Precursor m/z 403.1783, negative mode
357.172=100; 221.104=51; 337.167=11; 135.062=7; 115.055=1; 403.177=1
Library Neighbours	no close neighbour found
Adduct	[M+HCOO]-
Formula	C19H23FN4O2
Fragments	357.172 C19H22FN4O2-, 337.167 C19H21N4O2-, 221.104 C10H13N4O2-
Groups	amide, alcohol, benzene ring, aryl fluoride
Smiles	Fc1ccccc1C=CCC(=O)NCC1CC(c2nncn2C)CC1O
Instrument	Bruker timsTOF Pro 2
Collision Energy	20 eV
Ccs	192.6
